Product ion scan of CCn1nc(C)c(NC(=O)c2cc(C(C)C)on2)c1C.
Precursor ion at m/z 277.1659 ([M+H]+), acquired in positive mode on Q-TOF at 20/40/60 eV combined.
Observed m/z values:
DOMINANT, 30-100%: 138.066 [C6H8N3O+] / 166.098 [C8H12N3O+] / 277.167 [C14H21N4O2+]
INTERMEDIATE, 5-30%: 95.059 [C5H7N2+] / 124.088 [C6H10N3+] / 167.094 / 208.145 / 236.140
MINOR, 0-5%: 69.046 [C3H5N2+] / 70.066 [C4H8N+] / 96.068 [C5H8N2+] / 110.072 [C5H8N3+] / 121.040 [C6H5N2O+] / 138.103 [C7H12N3+] / 139.110
Ion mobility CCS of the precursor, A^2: 173.7
